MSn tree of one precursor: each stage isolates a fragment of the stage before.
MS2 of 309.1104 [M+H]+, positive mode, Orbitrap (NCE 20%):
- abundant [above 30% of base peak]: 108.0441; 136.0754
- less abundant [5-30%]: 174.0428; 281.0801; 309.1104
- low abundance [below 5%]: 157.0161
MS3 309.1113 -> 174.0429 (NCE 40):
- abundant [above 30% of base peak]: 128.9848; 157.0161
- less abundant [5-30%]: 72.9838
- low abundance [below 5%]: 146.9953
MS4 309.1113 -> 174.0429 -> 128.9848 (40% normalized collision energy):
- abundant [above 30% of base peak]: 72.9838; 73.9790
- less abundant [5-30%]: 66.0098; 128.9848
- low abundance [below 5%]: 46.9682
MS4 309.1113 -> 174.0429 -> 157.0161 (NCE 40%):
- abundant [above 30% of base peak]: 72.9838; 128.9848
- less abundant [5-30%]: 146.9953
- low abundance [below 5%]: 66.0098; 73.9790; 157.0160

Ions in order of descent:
C14H18ClN4O2+ -(C8H9NO)-> C6H9ClN3O+ -(C2H7N)-> C4H2ClN2O+
C14H18ClN4O2+ -(C8H9NO)-> C6H9ClN3O+ -(H3N)-> C6H6ClN2O+
- What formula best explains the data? C14H17ClN4O2
- Which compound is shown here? 4-CHLORO-N-[(2-ETHOXYPYRIDIN-3-YL)METHYL]-1-ETHYL-1H-PYRAZOLE-3-CARBOXAMIDE
- Compound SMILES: CCOc1ncccc1CNC(=O)c1nn(CC)cc1Cl
